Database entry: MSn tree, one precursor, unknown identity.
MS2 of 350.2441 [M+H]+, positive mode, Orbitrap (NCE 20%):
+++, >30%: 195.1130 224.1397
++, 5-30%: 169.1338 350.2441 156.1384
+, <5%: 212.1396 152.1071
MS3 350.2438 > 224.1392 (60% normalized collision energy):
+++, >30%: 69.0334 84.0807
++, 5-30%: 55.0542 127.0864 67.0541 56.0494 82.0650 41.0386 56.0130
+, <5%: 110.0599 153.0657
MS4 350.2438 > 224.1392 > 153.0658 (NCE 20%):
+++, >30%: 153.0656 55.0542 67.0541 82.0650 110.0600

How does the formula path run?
C19H32N3O3+ -(C8H14O)-> C11H18N3O2+ -(C4H9N)-> C7H9N2O2+
Formula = C19H31N3O3
Smiles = CC(C)(CNC(=O)NC1CCN(C(=O)C2CC2)CC1)C1=CCOCC1
